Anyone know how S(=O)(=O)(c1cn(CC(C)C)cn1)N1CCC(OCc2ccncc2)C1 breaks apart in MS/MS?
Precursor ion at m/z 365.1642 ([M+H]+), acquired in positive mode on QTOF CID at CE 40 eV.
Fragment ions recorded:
m/z = 92.050 rel = 145 assignment = C6H6N+
m/z = 93.058 rel = 140 assignment = C6H7N+
m/z = 108.045 rel = 115 assignment = C6H6NO+
m/z = 171.059 rel = 184 assignment = C7H11N2OS+
m/z = 177.103 rel = 116 assignment = C10H13N2O+
m/z = 187.054 rel = 999
m/z = 200.050 rel = 121
m/z = 365.165 rel = 152 assignment = C17H25N4O3S+
CCS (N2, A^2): 186.5
